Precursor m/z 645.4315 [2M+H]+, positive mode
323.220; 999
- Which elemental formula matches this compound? C15H26N6O2
- Instrument: Bruker timsTOF Pro 2
- Which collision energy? 20 eV
- CCS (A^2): 237.9
